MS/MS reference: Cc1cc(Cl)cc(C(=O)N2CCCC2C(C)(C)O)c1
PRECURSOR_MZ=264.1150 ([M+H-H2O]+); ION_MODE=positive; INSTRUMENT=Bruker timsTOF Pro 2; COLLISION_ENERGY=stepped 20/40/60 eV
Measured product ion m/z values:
       M/Z  rel. int.        Ion
   89.0389         24      C7H5+
   99.0000         10
  125.0158         72    C7H6Cl+
  153.0109        100   C8H6ClO+
  264.1154         32 C15H19ClNO+
